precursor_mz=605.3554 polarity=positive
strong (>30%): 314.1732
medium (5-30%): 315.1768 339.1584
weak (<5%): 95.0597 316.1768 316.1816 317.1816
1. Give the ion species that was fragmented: [2M+Na]+
2. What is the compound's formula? C17H25NO3
3. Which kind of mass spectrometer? Bruker timsTOF Pro 2
4. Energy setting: 20/40/60 eV combined
5. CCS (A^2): 246.7
